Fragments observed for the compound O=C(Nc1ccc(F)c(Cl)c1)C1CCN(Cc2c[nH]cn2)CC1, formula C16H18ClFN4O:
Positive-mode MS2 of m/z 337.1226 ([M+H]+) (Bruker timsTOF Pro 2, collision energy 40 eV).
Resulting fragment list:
68.0494:28 (C4H6N+)
81.0445:772 (C4H5N2+)
84.0807:401 (C5H10N+)
91.0544:513
94.0652:101 (C6H8N+)
112.0759:1000 (C6H10NO+)
158.0972:27
192.1152:23
196.0341:35 (C10H8ClFN+)
202.1336:35
203.1186:31 (C12H15N2O+)
257.0864:56 (C12H15ClFN2O+)
